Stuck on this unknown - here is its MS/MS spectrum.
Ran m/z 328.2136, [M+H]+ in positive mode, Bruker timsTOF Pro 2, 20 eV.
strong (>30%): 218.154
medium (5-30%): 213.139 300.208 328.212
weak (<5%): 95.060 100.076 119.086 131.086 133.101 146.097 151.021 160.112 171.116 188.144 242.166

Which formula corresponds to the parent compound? C18H25N5O
Assigned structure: n1nnn(C2CC2)c1CN1CC(c2cc(C)ccc2C)OCC1C
What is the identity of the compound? 4-[(1-cyclopropyl-1H-1,2,3,4-tetrazol-5-yl)methyl]-2-(2,5-dimethylphenyl)-5-methylmorpholine
